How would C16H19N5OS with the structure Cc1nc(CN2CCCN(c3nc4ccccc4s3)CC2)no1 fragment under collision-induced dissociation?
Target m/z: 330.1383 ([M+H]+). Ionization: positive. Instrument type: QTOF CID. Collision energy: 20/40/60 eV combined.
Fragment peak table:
70.0661	9 C4H8N+
96.0813	8 C6H10N+
109.0111	10
136.0221	18 C7H6NS+
150.0336	12
163.0329	38 C8H7N2S+
177.0487	35 C9H9N2S+
191.0643	49 C10H11N2S+
201.0486	15 C11H9N2S+
203.0643	53 C11H11N2S+
246.1065	75 C13H16N3S+
330.1393	100 C16H20N5OS+
